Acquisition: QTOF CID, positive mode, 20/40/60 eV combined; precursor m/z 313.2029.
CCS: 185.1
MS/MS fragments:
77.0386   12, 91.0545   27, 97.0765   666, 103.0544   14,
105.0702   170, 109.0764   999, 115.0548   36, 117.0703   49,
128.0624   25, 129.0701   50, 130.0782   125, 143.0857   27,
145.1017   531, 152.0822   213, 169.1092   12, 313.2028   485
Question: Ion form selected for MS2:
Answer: [M+H]+
Question: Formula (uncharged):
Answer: C18H24N4O
Question: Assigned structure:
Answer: Cc1ccc2c(c1)C(NC(=O)NCc1cnn(C)c1C)C(C)C2
